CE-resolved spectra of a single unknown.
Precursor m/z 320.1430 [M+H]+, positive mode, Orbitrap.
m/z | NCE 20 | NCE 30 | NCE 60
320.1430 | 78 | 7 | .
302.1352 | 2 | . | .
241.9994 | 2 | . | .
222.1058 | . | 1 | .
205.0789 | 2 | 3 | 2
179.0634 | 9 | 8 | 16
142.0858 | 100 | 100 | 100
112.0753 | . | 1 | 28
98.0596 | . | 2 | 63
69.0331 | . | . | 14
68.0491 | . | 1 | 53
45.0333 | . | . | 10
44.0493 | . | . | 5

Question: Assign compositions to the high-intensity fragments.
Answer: 179.0634 C9H11N2S+; 142.0858 C7H12NO2+; 112.0753 C6H10NO+; 98.0596 C5H8NO+; 69.0331 C4H5O+; 68.0491 C4H6N+; 45.0333 C2H5O+
Question: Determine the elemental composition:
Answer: C16H21N3O2S
Question: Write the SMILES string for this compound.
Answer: Cc1nn(CCNC(=O)C2CCOC2)c(C)c1-c1cccs1
